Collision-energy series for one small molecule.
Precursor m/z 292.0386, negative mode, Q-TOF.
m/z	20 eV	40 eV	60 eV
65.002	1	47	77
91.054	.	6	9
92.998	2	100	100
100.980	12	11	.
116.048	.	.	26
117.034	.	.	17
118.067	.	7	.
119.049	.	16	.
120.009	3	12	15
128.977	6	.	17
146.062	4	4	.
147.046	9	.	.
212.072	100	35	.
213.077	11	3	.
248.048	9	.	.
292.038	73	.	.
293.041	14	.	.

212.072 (C13H10NO2-) is most intense at low collision energy but is overtaken by 92.998 (C5HO2-) at high collision energy.
- In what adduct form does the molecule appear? [M-H]-
- Major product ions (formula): 212.072 C13H10NO2-, 128.977 C5H2ClO2-, 120.009 C6H2NO2-, 100.980 C4H2ClO-, 92.998 C5HO2-, 65.002 C4HO-
- Which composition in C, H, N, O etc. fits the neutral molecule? C14H12ClNO4
- Identity: (2R)-2-[(5-chlorofuran-2-yl)formamido]-3-phenylpropanoic acid
- What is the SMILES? O=C(NC(Cc1ccccc1)C(=O)O)c1ccc(Cl)o1
